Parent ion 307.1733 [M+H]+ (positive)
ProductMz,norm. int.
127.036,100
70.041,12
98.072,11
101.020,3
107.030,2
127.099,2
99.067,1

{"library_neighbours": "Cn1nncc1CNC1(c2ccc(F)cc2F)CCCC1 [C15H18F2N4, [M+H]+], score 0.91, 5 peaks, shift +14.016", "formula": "C16H20F2N4", "fragments": "127.036 C7H5F2+, 98.072 C4H8N3+, 70.041 C2H4N3+", "rdbe": "8", "smiles": "CCn1nncc1CNC1(c2ccc(F)cc2F)CCCC1", "instrument": "Bruker timsTOF Pro 2", "collision_energy": "60 eV", "ccs": "168.5"}
